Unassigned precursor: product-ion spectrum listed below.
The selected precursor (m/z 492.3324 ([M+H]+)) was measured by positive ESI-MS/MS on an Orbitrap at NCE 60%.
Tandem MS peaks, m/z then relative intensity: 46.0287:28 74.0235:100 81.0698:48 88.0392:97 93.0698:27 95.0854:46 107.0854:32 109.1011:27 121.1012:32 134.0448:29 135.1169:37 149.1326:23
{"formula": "C28H45NO6", "name": "alpha-2,3-sialyltransferase-IN-1", "smiles": "CC(CCC(=O)O)C1CCC2C3CCC4CC(OC(=O)C(N)CC(=O)O)CCC4(C)C3CCC12C"}
